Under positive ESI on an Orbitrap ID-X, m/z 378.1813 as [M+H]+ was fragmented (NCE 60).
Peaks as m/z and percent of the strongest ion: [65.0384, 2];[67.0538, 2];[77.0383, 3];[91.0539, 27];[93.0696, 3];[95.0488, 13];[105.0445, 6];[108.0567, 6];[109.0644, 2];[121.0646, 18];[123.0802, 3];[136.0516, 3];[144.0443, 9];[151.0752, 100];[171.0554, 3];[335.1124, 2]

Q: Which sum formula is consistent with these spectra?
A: C22H23N3O3
Q: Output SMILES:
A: CCCc1nnc(-c2cc3ccccc3n2Cc2cc(OC)cc(OC)c2)o1
